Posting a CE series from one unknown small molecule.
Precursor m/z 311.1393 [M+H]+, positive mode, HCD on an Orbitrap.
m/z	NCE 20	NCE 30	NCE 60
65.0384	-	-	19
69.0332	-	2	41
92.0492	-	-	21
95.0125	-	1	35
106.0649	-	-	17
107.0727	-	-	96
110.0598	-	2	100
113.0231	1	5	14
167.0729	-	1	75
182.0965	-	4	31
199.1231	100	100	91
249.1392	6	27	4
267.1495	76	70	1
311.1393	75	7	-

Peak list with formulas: 267.1495 C17H19N2O+; 249.1392 C17H17N2+; 199.1231 C13H15N2+; 182.0965 C13H12N+; 167.0729 C12H9N+; 113.0231 C5H5O3+; 107.0727 C7H9N+; 106.0649 C7H8N+
Predicted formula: C18H18N2O3
In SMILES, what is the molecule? Cc1ccc(Cc2ccccn2)cc1NC(=O)C1(C(=O)O)CC1
